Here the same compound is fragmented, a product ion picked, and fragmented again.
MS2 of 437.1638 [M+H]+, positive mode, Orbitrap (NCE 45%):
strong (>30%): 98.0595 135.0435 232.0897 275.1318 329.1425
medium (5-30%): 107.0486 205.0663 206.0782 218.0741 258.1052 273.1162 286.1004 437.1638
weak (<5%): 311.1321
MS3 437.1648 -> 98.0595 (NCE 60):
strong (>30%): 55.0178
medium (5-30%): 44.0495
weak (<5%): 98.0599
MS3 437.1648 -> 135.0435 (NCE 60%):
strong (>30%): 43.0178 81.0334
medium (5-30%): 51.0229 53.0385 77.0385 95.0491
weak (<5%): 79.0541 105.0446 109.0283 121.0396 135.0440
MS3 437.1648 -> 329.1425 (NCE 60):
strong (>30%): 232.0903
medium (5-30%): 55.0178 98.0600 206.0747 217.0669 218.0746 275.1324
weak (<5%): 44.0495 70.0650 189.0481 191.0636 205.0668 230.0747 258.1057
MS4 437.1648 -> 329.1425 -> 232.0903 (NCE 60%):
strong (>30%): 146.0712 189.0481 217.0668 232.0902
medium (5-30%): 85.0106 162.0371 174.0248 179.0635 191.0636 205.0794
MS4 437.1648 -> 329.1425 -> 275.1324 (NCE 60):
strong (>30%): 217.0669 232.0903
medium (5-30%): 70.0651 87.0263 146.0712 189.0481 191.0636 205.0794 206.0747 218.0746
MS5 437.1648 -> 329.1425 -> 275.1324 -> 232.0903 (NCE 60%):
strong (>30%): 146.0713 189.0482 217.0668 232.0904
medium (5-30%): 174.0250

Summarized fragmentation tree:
C23H25N4O3S+ -(C18H17N3O2S)-> C5H8NO+
C23H25N4O3S+ -(C15H18N4OS)-> C8H7O2+
C23H25N4O3S+ -(C6H4O2)-> C17H21N4OS+ -(C5H7NO)-> C12H14N3S+
C23H25N4O3S+ -(C6H4O2)-> C17H21N4OS+ -(C3H2O)-> C14H19N4S+ -(C2H5N)-> C12H14N3S+
- Composition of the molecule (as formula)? C23H24N4O3S
- Output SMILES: CCc1csc(-c2ccc(N3CCN(C(=O)C4COc5ccccc5O4)CC3)nc2)n1
- Assigned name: 1-(2,3-DIHYDRO-1,4-BENZODIOXINE-2-CARBONYL)-4-[5-(4-ETHYL-1,3-THIAZOL-2-YL)PYRIDIN-2-YL]PIPERAZINE
